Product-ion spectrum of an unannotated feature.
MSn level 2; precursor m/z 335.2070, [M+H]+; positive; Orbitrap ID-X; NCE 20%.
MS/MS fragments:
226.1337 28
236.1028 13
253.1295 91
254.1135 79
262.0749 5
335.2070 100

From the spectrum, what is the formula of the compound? C17H26N4O3. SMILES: Cc1cc(C(=O)N2CCOCC2)nn1CC(=O)NC1CCCCC1.
